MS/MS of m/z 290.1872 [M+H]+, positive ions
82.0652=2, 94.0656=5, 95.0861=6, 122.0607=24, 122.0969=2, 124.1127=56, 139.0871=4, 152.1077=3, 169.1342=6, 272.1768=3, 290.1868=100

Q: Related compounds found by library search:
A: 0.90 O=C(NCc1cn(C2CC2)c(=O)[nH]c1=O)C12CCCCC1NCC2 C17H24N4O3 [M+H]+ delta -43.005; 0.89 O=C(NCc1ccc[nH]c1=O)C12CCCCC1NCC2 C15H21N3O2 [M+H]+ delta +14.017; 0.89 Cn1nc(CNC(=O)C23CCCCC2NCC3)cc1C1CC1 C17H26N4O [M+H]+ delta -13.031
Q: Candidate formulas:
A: C9H23N9S (+0.7 ppm), C14H28NO3P (-2.6 ppm), C16H23N3O2 (+3.1 ppm), C11H21F2N7 (-9.4 ppm); 10 CHNOPSFCl formulas within 10 ppm
Q: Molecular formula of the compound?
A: C16H23N3O2
Q: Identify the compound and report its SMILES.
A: Cc1c[nH]c(=O)c(CNC(=O)C23CCCCC2NCC3)c1
Q: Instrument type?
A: Bruker timsTOF Pro 2
Q: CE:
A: stepped 20/40/60 eV
Q: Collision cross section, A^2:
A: 171.6
